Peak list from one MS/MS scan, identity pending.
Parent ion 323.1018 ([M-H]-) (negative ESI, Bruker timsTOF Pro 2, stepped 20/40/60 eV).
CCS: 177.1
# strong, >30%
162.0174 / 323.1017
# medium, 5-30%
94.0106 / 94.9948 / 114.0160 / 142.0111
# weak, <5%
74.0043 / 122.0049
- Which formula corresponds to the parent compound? C16H15F3N2O2
- Compound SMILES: CCc1ccccc1CNC(=O)c1ccc(C(F)(F)F)c(=O)[nH]1
